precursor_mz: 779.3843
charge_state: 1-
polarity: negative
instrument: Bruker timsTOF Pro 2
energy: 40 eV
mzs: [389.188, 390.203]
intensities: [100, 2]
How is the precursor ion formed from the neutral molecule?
[2M-H]-
Anyone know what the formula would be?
C21H27FN2O4
Which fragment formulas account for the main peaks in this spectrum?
389.188 C21H26FN2O4-
